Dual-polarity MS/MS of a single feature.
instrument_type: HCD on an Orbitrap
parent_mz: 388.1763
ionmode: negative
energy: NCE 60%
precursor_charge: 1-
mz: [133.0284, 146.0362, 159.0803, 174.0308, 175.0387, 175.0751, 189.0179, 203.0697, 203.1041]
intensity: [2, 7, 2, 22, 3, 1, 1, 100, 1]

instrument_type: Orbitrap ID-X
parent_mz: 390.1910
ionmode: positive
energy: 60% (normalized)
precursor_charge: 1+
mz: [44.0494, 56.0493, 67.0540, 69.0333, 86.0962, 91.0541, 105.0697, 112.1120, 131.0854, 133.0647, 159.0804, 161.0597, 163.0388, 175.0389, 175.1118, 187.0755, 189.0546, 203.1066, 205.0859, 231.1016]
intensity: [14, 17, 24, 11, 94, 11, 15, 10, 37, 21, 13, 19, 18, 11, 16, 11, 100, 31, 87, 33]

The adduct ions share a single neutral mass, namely 389.1836 from 388.1763 as [M-H]-; 389.1837 from 390.1910 as [M+H]+.
1. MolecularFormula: C21H27NO6
2. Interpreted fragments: from the [M+H]+ precursor, 231.1016 C14H15O3+, 205.0859 C12H13O3+, 189.0546 C11H9O3+, 131.0854 C10H11+, 86.0962 C5H12N+
3. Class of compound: Organic acids and derivatives / Carboxylic acids and derivatives
4. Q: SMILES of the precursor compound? C(C)(Oc1ccc2c(CCC)cc(=O)oc2c1)C(=O)NC(CC(C)C)C(=O)O
